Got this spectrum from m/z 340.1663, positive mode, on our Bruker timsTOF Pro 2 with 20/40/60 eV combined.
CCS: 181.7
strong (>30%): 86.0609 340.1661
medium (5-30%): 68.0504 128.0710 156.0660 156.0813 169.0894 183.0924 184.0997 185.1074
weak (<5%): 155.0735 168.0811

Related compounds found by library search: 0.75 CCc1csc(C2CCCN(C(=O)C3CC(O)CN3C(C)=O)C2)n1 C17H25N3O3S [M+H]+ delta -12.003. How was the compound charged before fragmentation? [M+H]+. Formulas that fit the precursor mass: C14H24F3N3OS (-0.6 ppm), C19H21N3O3 (+2.2 ppm), C13H23F2N3O5 (-4.6 ppm), C14H19F2N7O (-8.5 ppm); 44 CHNOPSFCl formulas within 10 ppm. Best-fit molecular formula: C19H21N3O3. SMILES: CC(=O)N1CC(O)CC1C(=O)NCc1ccnc(-c2ccccc2)c1.
